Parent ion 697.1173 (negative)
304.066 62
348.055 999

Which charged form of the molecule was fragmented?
[2M-H]-
Formula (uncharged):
C16H15NO6S
What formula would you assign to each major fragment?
348.055 C16H14NO6S-, 304.066 C15H14NO4S-
In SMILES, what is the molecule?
Cc1ccc(NS(=O)(=O)c2cc3c(c(C(=O)O)c2)OCCO3)cc1
MS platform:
Bruker timsTOF Pro 2
Which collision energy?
20 eV
CCS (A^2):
241.3
